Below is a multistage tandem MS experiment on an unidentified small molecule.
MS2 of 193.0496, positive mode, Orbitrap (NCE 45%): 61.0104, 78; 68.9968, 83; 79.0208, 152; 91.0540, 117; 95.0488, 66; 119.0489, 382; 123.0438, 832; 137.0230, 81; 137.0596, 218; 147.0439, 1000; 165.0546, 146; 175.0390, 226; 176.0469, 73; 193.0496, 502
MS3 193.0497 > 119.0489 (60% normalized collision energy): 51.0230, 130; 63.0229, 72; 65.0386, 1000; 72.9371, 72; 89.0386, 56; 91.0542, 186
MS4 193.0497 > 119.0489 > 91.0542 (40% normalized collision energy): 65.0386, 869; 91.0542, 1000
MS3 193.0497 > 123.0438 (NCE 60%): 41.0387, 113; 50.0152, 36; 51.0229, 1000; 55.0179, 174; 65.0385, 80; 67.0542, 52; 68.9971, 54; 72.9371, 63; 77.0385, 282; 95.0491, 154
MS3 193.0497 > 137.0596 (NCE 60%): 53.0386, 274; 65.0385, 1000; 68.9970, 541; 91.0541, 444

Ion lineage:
C10H9O4+ -(C2O2)-> C8H9O2+
Adduct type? [M+H]+. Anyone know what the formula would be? C10H8O4. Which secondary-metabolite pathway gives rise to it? Polyketides > Naphthalenes > Naphthalenes and derivatives. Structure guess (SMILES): Oc1cc(O)c2c(O)cc(O)cc2c1. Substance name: 1,3,6,8-Tetrahydroxynaphthalene. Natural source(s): Aspergillus fumigatus, Aspergillus flavus.
